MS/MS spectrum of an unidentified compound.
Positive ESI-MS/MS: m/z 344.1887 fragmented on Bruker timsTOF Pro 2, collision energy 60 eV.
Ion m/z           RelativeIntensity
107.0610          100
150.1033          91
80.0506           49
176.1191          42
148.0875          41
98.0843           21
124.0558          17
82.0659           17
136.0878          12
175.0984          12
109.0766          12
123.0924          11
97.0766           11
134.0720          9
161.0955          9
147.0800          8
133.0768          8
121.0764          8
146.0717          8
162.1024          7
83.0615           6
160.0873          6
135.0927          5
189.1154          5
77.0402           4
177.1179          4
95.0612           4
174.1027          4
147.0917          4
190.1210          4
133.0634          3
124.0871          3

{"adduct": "[M+H]+", "formula": "C18H22FN5O", "smiles": "c1ccc(F)c(NC(=O)CN2CCN(c3nc(C)cnc3C)CC2)c1"}
